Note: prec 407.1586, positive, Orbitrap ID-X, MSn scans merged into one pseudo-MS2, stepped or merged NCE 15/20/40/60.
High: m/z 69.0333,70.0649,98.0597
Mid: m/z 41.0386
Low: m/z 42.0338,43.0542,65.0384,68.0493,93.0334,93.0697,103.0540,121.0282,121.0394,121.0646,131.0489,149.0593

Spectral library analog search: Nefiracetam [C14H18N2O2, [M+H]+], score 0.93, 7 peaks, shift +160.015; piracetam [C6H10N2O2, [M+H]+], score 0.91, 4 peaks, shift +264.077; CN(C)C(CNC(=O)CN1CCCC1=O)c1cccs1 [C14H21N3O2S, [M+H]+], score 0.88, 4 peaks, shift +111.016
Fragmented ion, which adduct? [M+H]+
State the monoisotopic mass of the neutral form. 406.1504
Possible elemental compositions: C13H32Cl2N6S2 (+1.6 ppm), C21H21F3N2O3 (+2.2 ppm), C15H32ClFN2O3S2 (-3.4 ppm); 82 CHNOPSFCl formulas within 5 ppm
What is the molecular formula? C21H21F3N2O3
What's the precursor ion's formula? C21H22F3N2O3+
What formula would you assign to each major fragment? 98.0597 C5H8NO+, 70.0649 C4H8N+, 69.0333 C4H5O+, 65.0384 C5H5+, 41.0386 C3H5+
What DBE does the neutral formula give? 11
Identify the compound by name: 2-ethoxy-N-[(2-oxopyrrolidin-1-yl)methyl]-N-[3-(trifluoromethyl)phenyl]benzamide
Which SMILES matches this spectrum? O=C1CCCN1CN(C(=O)c1ccccc1OCC)c1cccc(C(F)(F)F)c1
